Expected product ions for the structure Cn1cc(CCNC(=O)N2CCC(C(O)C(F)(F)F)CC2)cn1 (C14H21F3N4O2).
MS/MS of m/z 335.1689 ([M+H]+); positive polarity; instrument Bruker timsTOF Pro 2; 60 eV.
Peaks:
[77.021 7.7] "C3H3F2+"
[77.040 9.0]
[79.055 12.2]
[80.050 5.1]
[82.066 4.7] "C5H8N+"
[83.030 10.1] "C2H5F2O+"
[85.046 23.1]
[97.046 10.8]
[99.061 7.2]
[103.036 7.0] "C5H5F2+"
[109.045 100.0] "C4H7F2O+"
[109.076 39.5] "C6H9N2+"
[114.028 4.8]
[127.036 50.8] "C4H6F3O+"
[129.052 39.0] "C7H7F2+"
[149.058 8.4] "C7H8F3+"
[150.053 24.9] "C6H7F3N+"
[152.083 4.0]
[168.063 4.5] "C6H9F3NO+"
[184.095 27.1] "C7H13F3NO+"
